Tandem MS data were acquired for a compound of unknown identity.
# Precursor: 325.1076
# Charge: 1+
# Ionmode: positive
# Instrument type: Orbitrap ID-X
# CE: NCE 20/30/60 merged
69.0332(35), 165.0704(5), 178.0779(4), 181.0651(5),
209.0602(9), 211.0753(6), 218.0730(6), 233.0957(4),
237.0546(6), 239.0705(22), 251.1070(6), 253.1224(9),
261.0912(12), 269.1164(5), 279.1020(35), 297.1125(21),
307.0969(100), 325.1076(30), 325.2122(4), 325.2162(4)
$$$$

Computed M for [M+H-2H2O]+: 325.1076 + 35.0139 = 360.1215
Formula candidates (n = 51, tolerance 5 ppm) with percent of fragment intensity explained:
C10H22FN4O7P +1.2 ppm, 97%
C19H20O7 +1.5 ppm, 97%
C11H24N2O9S +3.3 ppm, 88%
Rather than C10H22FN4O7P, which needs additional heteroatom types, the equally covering C19H20O7 is selected (+1.5 ppm, RDBE 10).
Breaking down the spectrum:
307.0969 C19H15O4+, loss of water (H2O)
297.1125 C18H17O4+, loss of carbon monoxide (CO)
279.1020 C18H15O3+, loss of CH2O2
269.1164 C17H17O3+, loss of C2O2
239.0705 C15H11O3+, loss of C4H6O2
237.0546 C15H9O3+, loss of C4H8O2
69.0332 C4H5O+, loss of C15H12O4
These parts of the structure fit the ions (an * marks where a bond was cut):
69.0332 *C(=O)CC(*)C
Ontology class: Benzenoids > Tetralins
Everything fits CC1CC(=O)C2C(O)(C1)CC(O)C13OC21C(=O)c1cccc(O)c1C3O, a C19H20O7 molecule.
